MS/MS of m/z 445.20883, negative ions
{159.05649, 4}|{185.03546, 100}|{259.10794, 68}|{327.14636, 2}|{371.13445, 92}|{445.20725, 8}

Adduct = [M-H]-
Candidate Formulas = C22H30N4O6 (-1.0 ppm), C23H31FN4O2S (+2.1 ppm), C24H40Cl2OS (-3.6 ppm); 71 CHNOPSFCl formulas within 5 ppm
Formula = C22H30N4O6
Fragments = 371.13445 C18H19N4O5-; 259.10794 C14H15N2O3-; 185.03546 C10H5N2O2-; 159.05649 C9H7N2O-
Class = Phenylcarbamic acid esters
Smiles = CC(C)(C)OC(=O)Nc1ccc(-c2cc(C(=O)NCCCCCCC(=O)NO)no2)cc1
Instrument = Orbitrap ID-X
Collision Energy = NCE 15%
